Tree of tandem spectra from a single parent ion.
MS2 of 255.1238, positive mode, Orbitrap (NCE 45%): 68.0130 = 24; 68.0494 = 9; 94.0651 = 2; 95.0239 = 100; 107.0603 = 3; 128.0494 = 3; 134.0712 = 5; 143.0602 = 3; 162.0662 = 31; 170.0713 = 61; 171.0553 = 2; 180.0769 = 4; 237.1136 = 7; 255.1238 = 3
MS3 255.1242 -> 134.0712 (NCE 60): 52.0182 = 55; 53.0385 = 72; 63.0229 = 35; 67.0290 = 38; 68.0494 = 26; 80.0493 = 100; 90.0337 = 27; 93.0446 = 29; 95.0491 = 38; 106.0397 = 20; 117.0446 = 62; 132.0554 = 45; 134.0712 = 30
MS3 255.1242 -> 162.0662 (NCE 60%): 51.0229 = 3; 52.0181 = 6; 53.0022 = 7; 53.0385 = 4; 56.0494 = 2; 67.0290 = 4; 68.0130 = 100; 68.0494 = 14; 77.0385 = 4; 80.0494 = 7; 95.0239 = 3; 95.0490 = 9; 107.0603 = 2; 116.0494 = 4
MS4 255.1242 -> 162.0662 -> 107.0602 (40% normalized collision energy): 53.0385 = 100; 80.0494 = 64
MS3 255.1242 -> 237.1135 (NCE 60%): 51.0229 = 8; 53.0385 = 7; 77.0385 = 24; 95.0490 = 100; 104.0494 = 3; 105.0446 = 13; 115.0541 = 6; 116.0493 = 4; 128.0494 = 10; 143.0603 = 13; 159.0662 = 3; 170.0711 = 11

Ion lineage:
C14H15N4O+ -(C7H7NO)-> C7H8N3+
C14H15N4O+ -(C6H7N)-> C8H8N3O+ -(C2HNO)-> C6H7N2+
C14H15N4O+ -(H2O)-> C14H13N4+
Adduct	[M+H]+
Formula	C14H14N4O
Smiles	Nc1nc(C2CC2)ncc1C(=O)Nc1ccccc1
